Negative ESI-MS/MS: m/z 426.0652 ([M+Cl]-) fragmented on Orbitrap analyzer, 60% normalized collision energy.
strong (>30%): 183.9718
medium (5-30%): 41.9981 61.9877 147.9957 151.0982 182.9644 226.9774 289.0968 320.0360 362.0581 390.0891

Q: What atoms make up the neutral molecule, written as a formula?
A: C18H19Cl2N5O
Q: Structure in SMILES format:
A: CCn1cnnc1C1CCN(C(=O)c2cc3c(Cl)c(Cl)ccc3[nH]2)CC1
Q: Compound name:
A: 4,5-dichloro-2-[4-(4-ethyl-4H-1,2,4-triazol-3-yl)piperidine-1-carbonyl]-1H-indole
